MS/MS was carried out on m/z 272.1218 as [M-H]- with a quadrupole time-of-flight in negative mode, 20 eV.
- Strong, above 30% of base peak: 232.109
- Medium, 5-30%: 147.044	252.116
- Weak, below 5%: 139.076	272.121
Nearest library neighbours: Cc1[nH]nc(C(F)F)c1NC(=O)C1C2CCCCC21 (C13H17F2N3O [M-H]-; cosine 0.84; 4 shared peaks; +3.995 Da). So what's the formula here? C12H17F2N3O2. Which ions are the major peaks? 252.116 C12H15FN3O2-; 232.109 C12H14N3O2-. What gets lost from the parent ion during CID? FH (hydrogen fluoride) to 252.116. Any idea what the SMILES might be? Cc1[nH]nc(C(F)F)c1NC(=O)CC1CCOCC1.
